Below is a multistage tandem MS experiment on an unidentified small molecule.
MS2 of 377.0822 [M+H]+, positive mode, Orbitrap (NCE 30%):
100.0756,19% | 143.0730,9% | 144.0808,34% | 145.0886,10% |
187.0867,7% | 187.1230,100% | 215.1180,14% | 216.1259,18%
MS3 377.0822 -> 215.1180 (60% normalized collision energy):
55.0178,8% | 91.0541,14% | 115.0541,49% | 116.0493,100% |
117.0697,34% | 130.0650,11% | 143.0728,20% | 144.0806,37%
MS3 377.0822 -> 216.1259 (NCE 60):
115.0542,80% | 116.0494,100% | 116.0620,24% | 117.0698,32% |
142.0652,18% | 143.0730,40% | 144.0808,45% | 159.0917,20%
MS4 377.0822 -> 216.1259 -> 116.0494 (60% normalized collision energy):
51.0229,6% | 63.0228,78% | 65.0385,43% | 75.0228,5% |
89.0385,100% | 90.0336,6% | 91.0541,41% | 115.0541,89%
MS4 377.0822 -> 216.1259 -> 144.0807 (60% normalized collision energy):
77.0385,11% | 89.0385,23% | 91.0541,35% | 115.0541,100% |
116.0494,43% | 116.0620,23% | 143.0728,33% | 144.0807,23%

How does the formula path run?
C19H19Cl2N2O2+ -(C6H4Cl2O)-> C13H15N2O+
C19H19Cl2N2O2+ -(C6H3Cl2O)-> C13H16N2O+ -(C5H10NO)-> C8H6N+
C19H19Cl2N2O2+ -(C6H3Cl2O)-> C13H16N2O+ -(C3H6NO)-> C10H10N+
- Molecular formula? C19H18Cl2N2O2
- Predicted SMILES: C(=O)(NN=C1CCCc2ccccc21)C(C)Oc1ccc(Cl)cc1Cl
